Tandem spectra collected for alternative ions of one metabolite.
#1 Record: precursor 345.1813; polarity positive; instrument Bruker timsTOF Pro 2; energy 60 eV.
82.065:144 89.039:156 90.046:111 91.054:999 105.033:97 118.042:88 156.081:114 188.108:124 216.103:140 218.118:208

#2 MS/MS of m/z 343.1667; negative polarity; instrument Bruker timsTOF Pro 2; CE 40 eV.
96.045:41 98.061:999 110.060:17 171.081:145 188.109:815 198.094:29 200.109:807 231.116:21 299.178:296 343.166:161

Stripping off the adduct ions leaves 344.1740 from 345.1813 as [M+H]+; 344.1740 from 343.1667 as [M-H]-.
Formula: C19H24N2O4
Fragments: from the [M-H]- precursor, 299.178 C18H23N2O2-; 200.109 C13H14NO-; 188.109 C12H14NO-; 171.081 C12H11O-; 98.061 C5H8NO-
Smiles: O=C(O)C1CCN(C(=O)c2ccc(CN3CCCCC3=O)cc2)CC1
